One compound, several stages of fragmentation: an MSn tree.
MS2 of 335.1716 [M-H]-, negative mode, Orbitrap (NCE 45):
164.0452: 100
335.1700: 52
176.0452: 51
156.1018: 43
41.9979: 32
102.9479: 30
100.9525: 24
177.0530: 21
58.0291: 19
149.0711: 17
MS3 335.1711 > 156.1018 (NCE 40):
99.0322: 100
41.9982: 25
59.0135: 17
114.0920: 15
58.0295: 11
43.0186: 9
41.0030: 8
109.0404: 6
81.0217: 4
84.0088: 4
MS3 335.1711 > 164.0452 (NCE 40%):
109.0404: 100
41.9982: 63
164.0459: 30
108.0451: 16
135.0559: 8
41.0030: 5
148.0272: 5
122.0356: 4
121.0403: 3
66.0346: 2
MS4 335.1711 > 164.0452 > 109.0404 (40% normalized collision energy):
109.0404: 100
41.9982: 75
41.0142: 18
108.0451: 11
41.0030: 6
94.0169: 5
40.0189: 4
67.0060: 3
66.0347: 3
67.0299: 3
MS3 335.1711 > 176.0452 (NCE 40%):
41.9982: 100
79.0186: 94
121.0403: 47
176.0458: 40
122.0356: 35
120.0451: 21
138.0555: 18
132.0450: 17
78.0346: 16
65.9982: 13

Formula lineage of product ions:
C16H23N4O4- -(C8H17NO2)-> C8H6N3O2-
formula: C16H24N4O4
smiles: CCC(C)C(CO)NC(=O)CCc1c(C)[nH]c2cc(=O)[nH]n2c1=O
